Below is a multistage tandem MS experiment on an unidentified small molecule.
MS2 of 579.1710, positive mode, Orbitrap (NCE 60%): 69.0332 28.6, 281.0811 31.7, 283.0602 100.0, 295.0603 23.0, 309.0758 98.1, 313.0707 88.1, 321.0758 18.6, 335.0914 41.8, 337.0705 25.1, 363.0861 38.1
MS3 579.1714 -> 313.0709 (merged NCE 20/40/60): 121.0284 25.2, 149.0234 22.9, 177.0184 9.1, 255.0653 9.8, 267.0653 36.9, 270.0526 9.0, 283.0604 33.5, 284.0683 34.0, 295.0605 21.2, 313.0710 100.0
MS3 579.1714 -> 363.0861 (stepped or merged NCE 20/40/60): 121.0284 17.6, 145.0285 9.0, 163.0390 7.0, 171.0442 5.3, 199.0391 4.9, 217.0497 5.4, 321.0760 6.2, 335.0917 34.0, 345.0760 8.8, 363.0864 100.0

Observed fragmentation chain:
C27H31O14+ -(C10H18O8)-> C17H13O6+
C27H31O14+ -(C6H16O8)-> C21H15O6+
Adduct: [M+H]+. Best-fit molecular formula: C27H30O14. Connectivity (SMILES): CC1OC(Oc2cc(O)c3c(=O)cc(-c4ccc(O)cc4)oc3c2C2OC(CO)C(O)C(O)C2O)C(O)C(O)C1O.
